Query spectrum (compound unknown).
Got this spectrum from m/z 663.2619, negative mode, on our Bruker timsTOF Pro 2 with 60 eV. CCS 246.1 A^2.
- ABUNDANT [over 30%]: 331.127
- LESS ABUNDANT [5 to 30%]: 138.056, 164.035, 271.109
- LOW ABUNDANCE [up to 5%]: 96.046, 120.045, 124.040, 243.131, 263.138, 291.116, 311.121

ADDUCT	[2M-H]-
PRECURSOR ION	C30H37F6N4O6-
FORMULA	C15H19F3N2O3
SMILES	Cc1cc(O)cc(=O)n1CC(=O)NC(C1CCCC1)C(F)(F)F
